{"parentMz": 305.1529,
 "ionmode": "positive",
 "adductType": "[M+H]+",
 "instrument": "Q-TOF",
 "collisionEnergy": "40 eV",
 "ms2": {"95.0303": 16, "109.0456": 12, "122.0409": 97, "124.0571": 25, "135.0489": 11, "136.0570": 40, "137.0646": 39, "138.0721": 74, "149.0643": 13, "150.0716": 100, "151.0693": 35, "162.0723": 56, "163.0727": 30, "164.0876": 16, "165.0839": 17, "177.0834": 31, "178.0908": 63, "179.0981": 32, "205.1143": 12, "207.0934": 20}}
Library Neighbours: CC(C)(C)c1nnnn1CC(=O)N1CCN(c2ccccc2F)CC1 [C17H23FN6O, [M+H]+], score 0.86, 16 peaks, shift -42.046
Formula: C14H17FN6O
Groups: amide, aniline nitrogen, benzene ring, piperazine, aryl fluoride
Smiles: Cc1nnnn1CC(=O)N1CCN(c2ccc(F)cc2)CC1
Name: 1-[4-(4-fluorophenyl)piperazin-1-yl]-2-(5-methyl-1H-1,2,3,4-tetrazol-1-yl)ethan-1-one
